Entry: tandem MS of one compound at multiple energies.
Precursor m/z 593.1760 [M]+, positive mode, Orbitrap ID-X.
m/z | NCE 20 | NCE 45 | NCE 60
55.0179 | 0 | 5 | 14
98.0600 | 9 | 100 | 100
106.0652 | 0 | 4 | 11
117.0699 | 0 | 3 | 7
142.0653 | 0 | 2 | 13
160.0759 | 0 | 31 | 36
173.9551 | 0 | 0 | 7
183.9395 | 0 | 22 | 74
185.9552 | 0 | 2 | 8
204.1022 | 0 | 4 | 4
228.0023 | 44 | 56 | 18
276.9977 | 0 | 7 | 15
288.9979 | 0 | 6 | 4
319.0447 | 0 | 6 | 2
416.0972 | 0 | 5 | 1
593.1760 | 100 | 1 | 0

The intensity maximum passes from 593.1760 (C30H34BrN4O4+) at low energy to 98.0600 (C5H8NO+) at high energy.
formula	C30H34BrN4O4+
smiles	c1c(Br)cc(C(=O)N(CCC(=O)NCCOC(=O)N2CCc3ccccc3C2)c2ccccc2)c[n+]1CCC
